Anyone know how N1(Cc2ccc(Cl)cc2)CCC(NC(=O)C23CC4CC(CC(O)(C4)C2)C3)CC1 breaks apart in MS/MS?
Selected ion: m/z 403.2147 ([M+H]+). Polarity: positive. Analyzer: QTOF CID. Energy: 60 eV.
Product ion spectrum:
<p m="77.039" h="5"/>[C6H5+] <p m="81.070" h="2"/>[C6H9+] <p m="82.066" h="2"/>[C5H8N+] <p m="89.039" h="6"/>[C7H5+] <p m="91.055" h="6"/>[C7H7+] <p m="93.070" h="28"/>[C7H9+] <p m="95.049" h="14"/>[C6H7O+] <p m="99.000" h="3"/> <p m="105.070" h="3"/>[C8H9+] <p m="107.086" h="11"/>[C8H11+] <p m="109.065" h="6"/>[C7H9O+] <p m="125.016" h="100"/>[C7H6Cl+] <p m="133.102" h="7"/>[C10H13+] <p m="151.112" h="19"/>[C10H15O+] <p m="208.089" h="3"/>[C12H15ClN+].
CCS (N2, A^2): 201.5
